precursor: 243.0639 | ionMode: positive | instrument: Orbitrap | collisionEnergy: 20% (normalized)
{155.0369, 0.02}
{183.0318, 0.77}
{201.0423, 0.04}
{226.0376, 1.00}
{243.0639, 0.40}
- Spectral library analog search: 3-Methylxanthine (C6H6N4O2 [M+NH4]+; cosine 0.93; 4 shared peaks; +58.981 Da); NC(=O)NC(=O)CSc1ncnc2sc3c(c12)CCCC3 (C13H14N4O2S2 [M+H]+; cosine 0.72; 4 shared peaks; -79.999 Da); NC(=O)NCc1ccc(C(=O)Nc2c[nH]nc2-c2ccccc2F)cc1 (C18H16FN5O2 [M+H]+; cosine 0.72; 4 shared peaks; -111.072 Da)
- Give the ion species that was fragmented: [M+H]+
- Based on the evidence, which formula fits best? C9H11ClN4O2
- Give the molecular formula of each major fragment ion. 226.0376 C9H9ClN3O2+; 201.0423 C8H10ClN2O2+; 183.0318 C8H8ClN2O+
- Write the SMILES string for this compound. N=C1CCCN1Cc1nc(O)nc(O)c1Cl
- Compound: Tipiracil
